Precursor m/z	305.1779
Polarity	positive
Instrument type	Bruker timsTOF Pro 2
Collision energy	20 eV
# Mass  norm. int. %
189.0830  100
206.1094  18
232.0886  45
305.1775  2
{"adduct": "[M+H]+", "formula": "C16H21FN4O", "groups": "urea; benzene ring; imidazole; aryl fluoride", "name": "1-[(3-fluorophenyl)(1-methyl-1H-imidazol-2-yl)methyl]-3-(2-methylpropyl)urea", "smiles": "CC(C)CNC(=O)NC(c1cccc(F)c1)c1nccn1C"}
